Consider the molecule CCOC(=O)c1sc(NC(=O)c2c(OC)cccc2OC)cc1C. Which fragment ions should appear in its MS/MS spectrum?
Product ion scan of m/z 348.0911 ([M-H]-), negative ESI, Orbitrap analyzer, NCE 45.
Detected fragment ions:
93.034 | 0.41 / 110.006 | 0.33 / 121.029 | 0.31 / 137.060 | 0.42 / 138.001 | 0.21 / 183.035 | 1.00
244.043 | 0.32 / 348.090 | 0.26
